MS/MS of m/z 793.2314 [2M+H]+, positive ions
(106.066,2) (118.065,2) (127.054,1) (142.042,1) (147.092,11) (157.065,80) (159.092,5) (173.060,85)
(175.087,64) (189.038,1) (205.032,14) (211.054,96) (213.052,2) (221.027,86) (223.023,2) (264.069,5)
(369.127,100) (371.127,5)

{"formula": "C21H20N2O4S", "precursor_ion": "C42H41N4O8S2+", "fragments": "221.027 C11H9O3S+; 205.032 C11H9O2S+; 175.087 C10H11N2O+; 157.065 C11H9O+; 147.092 C9H11N2+", "smiles": "c1(S(=O)(=O)N2CCNC(=O)C2c2ccccc2)ccc(OC)c2ccccc12", "instrument": "Bruker timsTOF Pro 2", "collision_energy": "60 eV", "ccs": "271.9"}
